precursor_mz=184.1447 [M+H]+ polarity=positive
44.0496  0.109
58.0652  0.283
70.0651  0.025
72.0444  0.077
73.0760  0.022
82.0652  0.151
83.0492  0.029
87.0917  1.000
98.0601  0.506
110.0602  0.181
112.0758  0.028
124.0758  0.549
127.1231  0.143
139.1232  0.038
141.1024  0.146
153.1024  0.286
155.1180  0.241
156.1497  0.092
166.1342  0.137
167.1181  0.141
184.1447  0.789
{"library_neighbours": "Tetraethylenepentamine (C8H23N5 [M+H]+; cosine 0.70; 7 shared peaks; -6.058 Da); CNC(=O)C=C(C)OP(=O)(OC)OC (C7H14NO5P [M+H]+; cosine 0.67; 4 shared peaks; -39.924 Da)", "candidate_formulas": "C9H17N3O (+1.4 ppm)", "formula": "C9H17N3O", "fragments": "155.1180 C8H15N2O+; 153.1024 C8H13N2O+; 124.0758 C7H10NO+; 110.0602 C6H8NO+; 98.0601 C5H8NO+; 87.0917 C4H11N2+; 82.0652 C5H8N+; 58.0652 C3H8N+", "neutral_losses": "CH5N (methylamine) to 153.1024", "smiles": "CN1CCNC(=O)C12CCNCC2", "instrument": "Orbitrap ID-X", "collision_energy": "NCE 30%"}
